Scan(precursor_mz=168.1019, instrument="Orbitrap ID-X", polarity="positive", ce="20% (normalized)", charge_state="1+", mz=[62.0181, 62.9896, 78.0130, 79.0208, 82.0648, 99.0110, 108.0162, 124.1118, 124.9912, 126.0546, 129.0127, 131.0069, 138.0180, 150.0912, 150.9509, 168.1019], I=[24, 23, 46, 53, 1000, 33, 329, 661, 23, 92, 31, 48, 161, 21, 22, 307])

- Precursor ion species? [M+H]+
- Monoisotopic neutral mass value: 167.0946
- What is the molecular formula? C9H13NO2
- Structure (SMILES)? Cc1c(C(=O)O)ccn1C(C)C
- Name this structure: 2-methyl-1-(propan-2-yl)-1H-pyrrole-3-carboxylic acid
